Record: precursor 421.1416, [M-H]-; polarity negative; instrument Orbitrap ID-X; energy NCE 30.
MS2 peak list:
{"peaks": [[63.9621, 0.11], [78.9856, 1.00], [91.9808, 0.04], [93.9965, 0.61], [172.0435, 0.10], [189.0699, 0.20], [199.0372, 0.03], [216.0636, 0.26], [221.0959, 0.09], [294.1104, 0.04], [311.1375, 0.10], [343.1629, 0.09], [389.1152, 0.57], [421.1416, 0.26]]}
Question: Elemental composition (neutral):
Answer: C18H25F3N2O4S
Question: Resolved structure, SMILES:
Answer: O(C)C1(CNC(=O)CCc2ccc(C(F)(F)F)cc2)CCN(S(C)(=O)=O)CC1
